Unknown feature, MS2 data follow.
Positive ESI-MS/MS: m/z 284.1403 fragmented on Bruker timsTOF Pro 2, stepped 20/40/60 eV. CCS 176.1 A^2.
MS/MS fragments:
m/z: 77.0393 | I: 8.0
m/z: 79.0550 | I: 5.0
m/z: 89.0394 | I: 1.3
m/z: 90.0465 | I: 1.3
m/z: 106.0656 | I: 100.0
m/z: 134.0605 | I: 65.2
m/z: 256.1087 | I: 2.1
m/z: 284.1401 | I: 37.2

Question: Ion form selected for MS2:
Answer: [M+H]+
Question: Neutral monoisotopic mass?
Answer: 283.1321
Question: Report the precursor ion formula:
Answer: C16H18N3O2+
Question: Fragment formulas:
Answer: 134.0605 C8H8NO+, 106.0656 C7H8N+, 77.0393 C6H5+
Question: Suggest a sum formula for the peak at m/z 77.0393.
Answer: C6H5+
Question: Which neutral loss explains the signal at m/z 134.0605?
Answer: C8H10N2O
Question: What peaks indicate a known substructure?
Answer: 77.0393 = phenyl
Question: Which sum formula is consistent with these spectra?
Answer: C16H17N3O2
Question: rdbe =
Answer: 10
Question: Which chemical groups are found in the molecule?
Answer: amide, benzene ring, pyrimidine
Question: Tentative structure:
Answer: NC(=O)c1ccc(Cn2cnc(C3CCC3)cc2=O)cc1
